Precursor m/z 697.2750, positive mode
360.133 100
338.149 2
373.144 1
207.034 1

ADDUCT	[2M+Na]+
FORMULA	C19H19N3O3
INSTRUMENT	Bruker timsTOF Pro 2
COLLISION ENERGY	40 eV
CCS	245.8
